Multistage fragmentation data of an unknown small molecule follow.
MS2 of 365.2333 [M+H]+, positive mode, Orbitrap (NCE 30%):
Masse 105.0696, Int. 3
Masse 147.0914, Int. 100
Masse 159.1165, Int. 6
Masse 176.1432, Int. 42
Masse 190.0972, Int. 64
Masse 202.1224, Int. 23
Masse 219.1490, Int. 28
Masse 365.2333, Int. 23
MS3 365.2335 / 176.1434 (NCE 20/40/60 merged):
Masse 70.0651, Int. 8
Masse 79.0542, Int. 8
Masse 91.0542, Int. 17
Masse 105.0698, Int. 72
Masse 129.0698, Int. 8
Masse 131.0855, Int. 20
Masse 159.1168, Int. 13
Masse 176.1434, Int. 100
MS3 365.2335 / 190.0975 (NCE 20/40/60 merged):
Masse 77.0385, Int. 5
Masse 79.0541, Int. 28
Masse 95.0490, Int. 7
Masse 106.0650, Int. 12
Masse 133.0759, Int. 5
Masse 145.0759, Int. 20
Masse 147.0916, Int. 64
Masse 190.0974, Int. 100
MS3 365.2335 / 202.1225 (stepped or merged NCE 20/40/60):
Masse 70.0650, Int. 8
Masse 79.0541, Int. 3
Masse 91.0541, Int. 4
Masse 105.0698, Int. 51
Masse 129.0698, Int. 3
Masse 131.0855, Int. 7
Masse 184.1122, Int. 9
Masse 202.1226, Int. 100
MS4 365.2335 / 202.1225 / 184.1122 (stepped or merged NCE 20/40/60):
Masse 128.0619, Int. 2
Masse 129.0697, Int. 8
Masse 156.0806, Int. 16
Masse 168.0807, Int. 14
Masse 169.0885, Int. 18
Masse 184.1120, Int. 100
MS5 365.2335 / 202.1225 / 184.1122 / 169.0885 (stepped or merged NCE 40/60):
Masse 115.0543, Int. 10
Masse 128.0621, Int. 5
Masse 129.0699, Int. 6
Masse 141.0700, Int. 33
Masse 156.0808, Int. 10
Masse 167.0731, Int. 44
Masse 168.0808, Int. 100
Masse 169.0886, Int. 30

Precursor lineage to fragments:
C22H29N4O+, minus C10H11N3O gives C12H18N+
C22H29N4O+, minus C12H17N gives C10H12N3O+
C22H29N4O+, minus C9H13N3 gives C13H16NO+, minus H2O gives C13H14N+, minus CH3 gives C12H11N+
Elemental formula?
C22H28N4O
Write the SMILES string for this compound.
Cc1ccc(CC2CCCN2C(=O)NC2CCCc3nc(C)ncc32)cc1
